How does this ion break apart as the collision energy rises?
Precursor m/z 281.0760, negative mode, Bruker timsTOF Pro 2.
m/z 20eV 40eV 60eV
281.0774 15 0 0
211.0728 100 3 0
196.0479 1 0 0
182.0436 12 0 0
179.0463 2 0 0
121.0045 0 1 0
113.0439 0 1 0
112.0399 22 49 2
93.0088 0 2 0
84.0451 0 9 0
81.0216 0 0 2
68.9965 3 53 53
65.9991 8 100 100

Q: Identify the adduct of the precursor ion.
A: [M-H]-
Q: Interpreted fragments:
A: 211.0728 C9H11N2O4-, 182.0436 C6H7F3NO2-, 112.0399 C5H6NO2-, 68.9965 CF3-
Q: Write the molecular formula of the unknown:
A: C10H13F3N2O4
Q: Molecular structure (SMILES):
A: CCC(NC(=O)c1cc(OC)no1)C(O)C(F)(F)F
